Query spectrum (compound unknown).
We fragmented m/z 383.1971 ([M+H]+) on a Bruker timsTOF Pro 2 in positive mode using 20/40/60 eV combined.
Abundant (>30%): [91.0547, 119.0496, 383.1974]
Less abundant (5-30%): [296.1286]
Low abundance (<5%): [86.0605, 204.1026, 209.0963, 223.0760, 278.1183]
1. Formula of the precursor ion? C22H27N2O4+
2. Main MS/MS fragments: 296.1286 C18H18NO3+, 223.0760 C15H11O2+, 204.1026 C12H14NO2+, 119.0496 C8H7O+, 91.0547 C7H7+
3. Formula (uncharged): C22H26N2O4
4. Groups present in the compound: amide; phenol; tertiary amine; benzene ring; morpholine
5. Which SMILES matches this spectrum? c1ccc(O)cc1C1CN(C(=O)c2cccc(CN3CCOCC3)c2)CCO1
